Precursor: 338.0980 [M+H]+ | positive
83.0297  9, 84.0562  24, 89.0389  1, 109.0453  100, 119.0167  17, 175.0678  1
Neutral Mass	337.0896
Formula	C15H16FN3O3S
Diagnostic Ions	109.0453 = fluorobenzyl
Groups	amide; sulfone; benzene ring; pyrazole; aryl fluoride
Smiles	O=C(Cc1ccccc1F)Nc1ccnn1C1CCS(=O)(=O)C1
Instrument	Bruker timsTOF Pro 2
Collision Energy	60 eV
